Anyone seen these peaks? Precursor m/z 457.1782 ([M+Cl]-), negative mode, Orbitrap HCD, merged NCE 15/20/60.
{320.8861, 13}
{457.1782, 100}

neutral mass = 422.2105
formula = C23H31FO6
